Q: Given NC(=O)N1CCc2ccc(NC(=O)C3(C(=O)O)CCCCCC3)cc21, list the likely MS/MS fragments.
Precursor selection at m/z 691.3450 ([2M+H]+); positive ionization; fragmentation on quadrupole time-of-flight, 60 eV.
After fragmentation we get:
BIG PEAKS, > 30 %:
161.0715 [C9H9N2O+] 178.0982 [C9H12N3O+] 285.1601 [C17H21N2O2+]
MID-SIZE PEAKS, 5–30 %:
95.0862 [C7H11+] 135.0928 [C8H11N2+] 187.0501 [C10H7N2O2+] 215.0828 [C12H11N2O2+] 241.0615 [C13H9N2O3+] 267.1495 [C17H19N2O+] 283.1457 [C17H19N2O2+] 284.1763 [C17H22N3O+] 311.1389 [C18H19N2O3+]
SMALL PEAKS, ≤ 5 %:
143.0630 204.0765 [C10H10N3O2+] 257.1652 [C16H21N2O+]
Collision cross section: 266.6
